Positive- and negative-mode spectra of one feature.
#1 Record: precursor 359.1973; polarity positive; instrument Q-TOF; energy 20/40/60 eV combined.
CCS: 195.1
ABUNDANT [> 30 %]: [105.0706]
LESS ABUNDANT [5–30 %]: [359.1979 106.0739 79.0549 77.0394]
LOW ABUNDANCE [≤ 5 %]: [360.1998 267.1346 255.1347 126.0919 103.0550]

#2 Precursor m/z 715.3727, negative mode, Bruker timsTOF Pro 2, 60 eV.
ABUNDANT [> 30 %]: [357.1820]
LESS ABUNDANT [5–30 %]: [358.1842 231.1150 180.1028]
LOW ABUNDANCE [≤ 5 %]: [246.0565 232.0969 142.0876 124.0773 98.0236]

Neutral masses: 358.1900 from 359.1973 as [M+H]+, 358.1900 from 715.3727 as [2M-H]-.
Formula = C20H26N2O4
Fragments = from the [2M-H]- precursor, 357.1820 C20H25N2O4-, 232.0969 C13H14NO3-, 231.1150 C13H15N2O2-, 180.1028 C10H14NO2-, 98.0236 C4H4NO2-
Name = 4-{1-[(4-methylphenyl)methyl]-5-oxopyrrolidine-3-amido}cyclohexane-1-carboxylic acid
Smiles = Cc1ccc(CN2CC(C(=O)NC3CCC(C(=O)O)CC3)CC2=O)cc1
